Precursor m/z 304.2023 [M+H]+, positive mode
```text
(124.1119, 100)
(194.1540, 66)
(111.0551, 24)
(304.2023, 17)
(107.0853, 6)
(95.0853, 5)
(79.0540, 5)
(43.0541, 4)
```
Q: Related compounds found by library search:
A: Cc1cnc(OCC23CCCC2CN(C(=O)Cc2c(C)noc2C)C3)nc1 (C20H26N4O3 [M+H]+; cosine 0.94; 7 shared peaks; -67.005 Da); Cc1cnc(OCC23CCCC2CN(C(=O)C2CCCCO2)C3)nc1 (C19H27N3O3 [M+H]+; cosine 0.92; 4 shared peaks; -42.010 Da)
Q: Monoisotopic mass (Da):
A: 303.1947
Q: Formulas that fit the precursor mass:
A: C10H25N9S (-1.1 ppm), C17H25N3O2 (+1.1 ppm), C14H26FN3O3 (-2.6 ppm), C15H30NO3P (-4.3 ppm); 6 CHNOPSFCl formulas within 5 ppm
Q: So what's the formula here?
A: C17H25N3O2
Q: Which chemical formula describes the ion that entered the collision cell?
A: C17H26N3O2+
Q: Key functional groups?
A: amide; pyrrolidine; pyrimidine
Q: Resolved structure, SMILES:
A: Cc1cnc(OCC23CCCC2CN(C(=O)C(C)C)C3)nc1
Q: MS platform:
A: Orbitrap ID-X
Q: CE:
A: merged NCE 20/30/60
